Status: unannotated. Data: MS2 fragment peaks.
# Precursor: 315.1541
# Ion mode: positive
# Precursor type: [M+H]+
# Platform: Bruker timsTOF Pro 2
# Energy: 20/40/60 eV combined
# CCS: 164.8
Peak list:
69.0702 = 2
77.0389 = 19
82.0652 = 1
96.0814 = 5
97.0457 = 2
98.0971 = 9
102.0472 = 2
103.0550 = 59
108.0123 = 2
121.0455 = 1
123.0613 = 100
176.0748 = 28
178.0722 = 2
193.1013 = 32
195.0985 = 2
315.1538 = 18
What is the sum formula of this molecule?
C15H23FN2O2S
Annotated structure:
CC(NC1CCN(S(C)(=O)=O)CC1C)c1ccccc1F
